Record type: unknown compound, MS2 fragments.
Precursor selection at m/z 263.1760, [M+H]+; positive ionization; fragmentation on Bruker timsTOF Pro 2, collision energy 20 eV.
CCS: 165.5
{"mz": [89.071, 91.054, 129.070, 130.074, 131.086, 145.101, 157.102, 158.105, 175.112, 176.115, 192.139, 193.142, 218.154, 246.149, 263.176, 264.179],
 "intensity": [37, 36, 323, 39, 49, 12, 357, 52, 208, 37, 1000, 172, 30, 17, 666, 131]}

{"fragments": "192.139 C12H18NO+; 157.102 C12H13+; 129.070 C10H9+", "formula": "C15H22N2O2", "groups": "amide, primary amine, benzene ring", "smiles": "CC(N)C(=O)NCC1(c2ccccc2)CCOCC1"}
